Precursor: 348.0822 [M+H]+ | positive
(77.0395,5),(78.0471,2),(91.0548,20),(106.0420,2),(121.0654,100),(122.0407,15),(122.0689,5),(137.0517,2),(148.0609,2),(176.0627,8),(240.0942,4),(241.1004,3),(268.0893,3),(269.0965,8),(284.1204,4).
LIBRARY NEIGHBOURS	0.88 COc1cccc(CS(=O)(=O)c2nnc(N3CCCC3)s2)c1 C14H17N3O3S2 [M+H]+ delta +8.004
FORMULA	C16H14FN3O3S
SMILES	c1ccc(CS(=O)(=O)c2nnc(-c3ccccc3F)[nH]2)cc1OC
INSTRUMENT	Bruker timsTOF Pro 2
COLLISION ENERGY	40 eV
CCS	171.7
